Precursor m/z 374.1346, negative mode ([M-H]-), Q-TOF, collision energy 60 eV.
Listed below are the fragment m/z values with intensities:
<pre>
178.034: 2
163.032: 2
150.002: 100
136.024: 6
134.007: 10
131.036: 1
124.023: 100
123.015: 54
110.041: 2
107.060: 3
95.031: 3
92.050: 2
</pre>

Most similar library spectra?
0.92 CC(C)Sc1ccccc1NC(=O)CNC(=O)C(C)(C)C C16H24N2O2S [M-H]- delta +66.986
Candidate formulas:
C19H22FN3O2S (+0.5 ppm), C12H30N3O4PS2 (+0.9 ppm), C16H21ClF3N5 (-5.0 ppm), C16H26FN3O2S2 (-8.5 ppm), C14H20F3N7S (-9.1 ppm); 98 CHNOPSFCl formulas within 10 ppm
Proposed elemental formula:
C19H22FN3O2S
SMILES:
CC(C)N(CC(=O)Nc1ccccc1SCC(N)=O)c1ccc(F)cc1
